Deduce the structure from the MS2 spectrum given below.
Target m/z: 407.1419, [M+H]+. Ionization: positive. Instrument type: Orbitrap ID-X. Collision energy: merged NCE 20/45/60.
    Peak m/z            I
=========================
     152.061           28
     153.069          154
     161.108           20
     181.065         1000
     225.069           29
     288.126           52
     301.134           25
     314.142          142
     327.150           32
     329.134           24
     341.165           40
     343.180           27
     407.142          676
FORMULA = C23H22N2O3S
SMILES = O=C(Nc1ccc(N2CCCCS2(=O)=O)cc1)c1ccc(-c2ccccc2)cc1
